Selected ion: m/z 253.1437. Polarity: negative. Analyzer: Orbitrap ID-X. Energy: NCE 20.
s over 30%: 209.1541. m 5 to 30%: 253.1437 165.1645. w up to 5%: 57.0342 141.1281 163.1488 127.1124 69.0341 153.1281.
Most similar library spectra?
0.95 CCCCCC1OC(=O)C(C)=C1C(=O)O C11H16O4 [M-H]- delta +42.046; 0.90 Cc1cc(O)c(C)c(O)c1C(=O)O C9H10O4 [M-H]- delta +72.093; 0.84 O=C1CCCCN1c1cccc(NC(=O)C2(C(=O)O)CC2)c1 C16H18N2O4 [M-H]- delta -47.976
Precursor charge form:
[M-H]-
Which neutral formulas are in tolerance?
C8H23N4O3P (+0.8 ppm), C15H23FS (+2.1 ppm), C12H24F2OS (-2.4 ppm), C7H19FN6O3 (+2.8 ppm), C14H22O4 (-3.3 ppm); 6 CHNOPSFCl formulas within 5 ppm
Proposed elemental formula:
C14H22O4
What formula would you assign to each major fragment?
209.1541 C13H21O2-; 165.1645 C12H21-; 141.1281 C9H17O-; 57.0342 C3H5O-
Compound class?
Lactones / Gamma butyrolactones
Suggested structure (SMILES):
C=C1C(=O)OC(CCCCCCCC)C1C(=O)O
